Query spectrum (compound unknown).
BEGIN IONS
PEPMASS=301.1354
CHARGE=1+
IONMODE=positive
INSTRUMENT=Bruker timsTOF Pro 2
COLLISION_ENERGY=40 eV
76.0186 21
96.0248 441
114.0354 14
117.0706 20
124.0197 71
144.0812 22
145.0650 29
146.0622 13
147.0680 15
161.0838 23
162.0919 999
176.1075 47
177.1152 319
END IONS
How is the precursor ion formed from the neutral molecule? [M+H]+
Neutral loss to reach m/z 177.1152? C6H3FNO
Empirical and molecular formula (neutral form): C17H17FN2O2
Structure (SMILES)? COc1ccc(C)c2c1N(C(=O)c1ccc(F)cn1)CCC2
